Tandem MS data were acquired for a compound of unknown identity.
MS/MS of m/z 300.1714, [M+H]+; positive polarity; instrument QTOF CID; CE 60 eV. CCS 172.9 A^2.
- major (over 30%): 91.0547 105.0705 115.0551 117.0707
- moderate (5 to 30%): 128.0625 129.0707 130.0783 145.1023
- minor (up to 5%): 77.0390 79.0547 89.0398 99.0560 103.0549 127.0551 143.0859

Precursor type [M+H]+; M(neutral) = 300.1714 - 1.0073 = 299.1641 Da.
Accurate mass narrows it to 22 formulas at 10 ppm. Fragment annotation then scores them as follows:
C17H21N3O2 +2.5 ppm, 99%
C10H18FN9O +7.7 ppm, 99%
C12H19F2N7 -9.6 ppm, 98%
Equal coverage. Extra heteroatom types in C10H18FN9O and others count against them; C17H21N3O2 stands (+2.5 ppm, RDBE 9).
Reading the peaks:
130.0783 C10H10+, loss of C7H12N3O2
129.0707 C10H9+, loss of C7H13N3O2
128.0625 C10H8+, loss of C7H14N3O2
117.0707 C9H9+, loss of C8H13N3O2
115.0551 C9H7+, loss of C8H15N3O2
105.0705 C8H9+, loss of C9H13N3O2
91.0547 C7H7+, loss of C10H15N3O2
All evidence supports C17H21N3O2 with the connectivity CCc1nnc(CNC(=O)C2(c3ccccc3C)CCC2)o1.
